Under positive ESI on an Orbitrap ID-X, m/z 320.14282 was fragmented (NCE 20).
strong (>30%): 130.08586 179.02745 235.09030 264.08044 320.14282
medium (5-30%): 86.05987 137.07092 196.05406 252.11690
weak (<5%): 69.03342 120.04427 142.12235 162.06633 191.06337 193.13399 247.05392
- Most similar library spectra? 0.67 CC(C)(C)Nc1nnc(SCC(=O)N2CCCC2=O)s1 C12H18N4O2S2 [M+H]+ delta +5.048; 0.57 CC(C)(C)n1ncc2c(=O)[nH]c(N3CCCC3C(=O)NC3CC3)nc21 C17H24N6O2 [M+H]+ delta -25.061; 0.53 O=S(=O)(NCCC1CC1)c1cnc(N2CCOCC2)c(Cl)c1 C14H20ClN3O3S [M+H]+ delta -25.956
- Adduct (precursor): [M+H]+
- Formulas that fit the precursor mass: C16H21N3O2S (+0.3 ppm), C8H23ClFN7OS (-0.6 ppm), C24H17N (-1.7 ppm), C14H23FNO4P (+2.1 ppm), C13H25ClF3NS (+2.2 ppm); 22 CHNOPSFCl formulas within 5 ppm
- What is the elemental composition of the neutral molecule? C16H21N3O2S
- Fragmentation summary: 264.08044 C12H14N3O2S+, 252.11690 C12H18N3OS+, 235.09030 C12H15N2OS+, 196.05406 C8H10N3OS+, 179.02745 C8H7N2OS+, 137.07092 C7H9N2O+, 86.05987 C4H8NO+, 69.03342 C4H5O+
- Structure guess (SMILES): CC(C)(C)NC(=O)c1ccc(NC(=S)NC(=O)C2CC2)cc1
